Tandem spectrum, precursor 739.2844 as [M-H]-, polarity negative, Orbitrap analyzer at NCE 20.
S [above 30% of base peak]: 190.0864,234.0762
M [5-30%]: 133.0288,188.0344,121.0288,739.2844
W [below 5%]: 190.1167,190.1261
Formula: C37H48N4O8S2
Class: Amino acids, peptides, and analogues
Groups: carboxylic acid; amide; phenol; aniline nitrogen; sulfonamide; thioether; benzene ring
Name: Odevixibat
Smiles: O(CC(=O)NC(C(=O)NC(CC)C(=O)O)c1ccc(O)cc1)c1cc2c(cc1SC)N(c1ccccc1)CC(CCCC)(CCCC)NS2(=O)=O
